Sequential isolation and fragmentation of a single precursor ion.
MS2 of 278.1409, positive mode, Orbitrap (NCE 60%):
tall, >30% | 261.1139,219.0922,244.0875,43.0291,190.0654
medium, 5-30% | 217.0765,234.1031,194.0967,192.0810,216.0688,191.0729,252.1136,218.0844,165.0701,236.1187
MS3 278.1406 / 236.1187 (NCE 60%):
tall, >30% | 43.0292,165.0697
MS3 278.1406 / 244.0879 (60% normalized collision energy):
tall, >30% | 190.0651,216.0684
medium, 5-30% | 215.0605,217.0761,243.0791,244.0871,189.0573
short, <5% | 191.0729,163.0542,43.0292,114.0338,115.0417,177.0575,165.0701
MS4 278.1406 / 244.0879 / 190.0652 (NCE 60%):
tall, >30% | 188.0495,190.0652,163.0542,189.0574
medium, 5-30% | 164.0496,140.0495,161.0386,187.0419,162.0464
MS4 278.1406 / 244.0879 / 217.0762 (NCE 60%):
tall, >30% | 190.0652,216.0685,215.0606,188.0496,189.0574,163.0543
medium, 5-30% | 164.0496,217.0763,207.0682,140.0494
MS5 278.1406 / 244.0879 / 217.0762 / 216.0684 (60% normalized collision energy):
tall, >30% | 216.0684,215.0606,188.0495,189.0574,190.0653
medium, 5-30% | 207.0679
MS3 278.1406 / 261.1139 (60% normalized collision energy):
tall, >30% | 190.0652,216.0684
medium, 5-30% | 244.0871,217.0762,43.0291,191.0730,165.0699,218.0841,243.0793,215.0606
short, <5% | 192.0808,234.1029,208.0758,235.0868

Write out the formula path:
C16H16N5+, minus CH2N2 gives C15H14N3+
C16H16N5+, minus H6N2 gives C16H10N3+, minus C2H2N2 gives C14H8N+
C16H16N5+, minus H6N2 gives C16H10N3+, minus CHN gives C15H9N2+, minus H gives C15H8N2+
C16H16N5+, minus H3N gives C16H13N4+
Question: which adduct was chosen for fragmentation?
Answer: [M+H]+
Question: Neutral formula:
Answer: C16H15N5
Question: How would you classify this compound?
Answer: Organoheterocyclic compounds > Indoles and derivatives > Indoles
Question: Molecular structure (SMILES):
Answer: N=C(N)c1ccc(-c2cc3ccc(C(=N)N)cc3[nH]2)cc1
Question: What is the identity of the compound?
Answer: dapi
